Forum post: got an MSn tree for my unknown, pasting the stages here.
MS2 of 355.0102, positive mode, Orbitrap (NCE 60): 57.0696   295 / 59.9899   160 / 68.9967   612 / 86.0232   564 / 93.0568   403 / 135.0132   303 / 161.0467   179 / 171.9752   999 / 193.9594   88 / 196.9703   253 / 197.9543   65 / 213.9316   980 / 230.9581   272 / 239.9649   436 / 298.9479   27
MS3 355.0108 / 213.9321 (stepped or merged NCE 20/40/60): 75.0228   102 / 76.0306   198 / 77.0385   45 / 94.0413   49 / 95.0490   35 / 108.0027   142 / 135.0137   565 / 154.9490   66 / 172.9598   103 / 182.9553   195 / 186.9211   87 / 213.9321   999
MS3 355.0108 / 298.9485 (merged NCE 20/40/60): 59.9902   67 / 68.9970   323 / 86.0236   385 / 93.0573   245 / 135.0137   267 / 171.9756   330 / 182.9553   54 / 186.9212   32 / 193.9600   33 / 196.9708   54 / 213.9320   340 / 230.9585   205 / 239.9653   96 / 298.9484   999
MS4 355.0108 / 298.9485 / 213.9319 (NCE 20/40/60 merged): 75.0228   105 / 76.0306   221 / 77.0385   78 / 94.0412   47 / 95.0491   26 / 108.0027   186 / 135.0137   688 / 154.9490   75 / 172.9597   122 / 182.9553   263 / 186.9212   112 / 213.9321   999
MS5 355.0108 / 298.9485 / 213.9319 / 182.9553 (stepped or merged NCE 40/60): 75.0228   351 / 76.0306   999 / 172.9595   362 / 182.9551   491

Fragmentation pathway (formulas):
C14H16BrN2O2S+, minus C4H8 gives C10H8BrN2O2S+
Adduct: [M+H]+
Formula: C14H15BrN2O2S
Smiles: CC(C)CSc1nc(O)cc(=O)n1-c1ccc(Br)cc1
